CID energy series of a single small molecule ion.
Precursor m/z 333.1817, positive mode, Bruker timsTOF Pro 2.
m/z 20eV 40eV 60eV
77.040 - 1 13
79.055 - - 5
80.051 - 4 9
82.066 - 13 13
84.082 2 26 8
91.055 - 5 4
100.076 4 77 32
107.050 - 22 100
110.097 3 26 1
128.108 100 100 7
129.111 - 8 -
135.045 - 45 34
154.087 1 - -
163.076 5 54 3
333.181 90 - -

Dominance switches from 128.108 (C7H14NO+) to 107.050 (C7H7O+) across the collision energy range.
1. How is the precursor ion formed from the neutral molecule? [M+H]+
2. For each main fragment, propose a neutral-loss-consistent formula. 163.076 C10H11O2+; 135.045 C8H7O2+; 128.108 C7H14NO+; 110.097 C7H12N+; 107.050 C7H7O+; 100.076 C5H10NO+; 84.082 C5H10N+; 82.066 C5H8N+
3. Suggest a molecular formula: C18H24N2O4
4. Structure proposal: C1CCC12CN(C(=O)NCc1ccc(C(=O)OCC)cc1)CCO2
5. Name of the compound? ethyl 4-[({5-oxa-8-azaspiro[3.5]nonane-8-carbonyl}amino)methyl]benzoate
